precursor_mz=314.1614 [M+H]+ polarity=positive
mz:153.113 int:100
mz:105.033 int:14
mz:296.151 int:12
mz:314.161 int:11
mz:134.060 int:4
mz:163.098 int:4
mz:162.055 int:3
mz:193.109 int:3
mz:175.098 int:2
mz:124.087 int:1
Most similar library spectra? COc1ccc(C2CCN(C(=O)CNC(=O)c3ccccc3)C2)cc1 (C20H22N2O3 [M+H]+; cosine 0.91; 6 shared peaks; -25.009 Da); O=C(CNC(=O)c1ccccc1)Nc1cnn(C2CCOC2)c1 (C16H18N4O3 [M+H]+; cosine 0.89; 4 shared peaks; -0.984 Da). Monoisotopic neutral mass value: 313.1539. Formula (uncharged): C16H19N5O2. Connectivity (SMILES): CN(C)c1ccnc(CNC(=O)CNC(=O)c2ccccc2)n1. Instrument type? Orbitrap ID-X. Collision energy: NCE 30%.
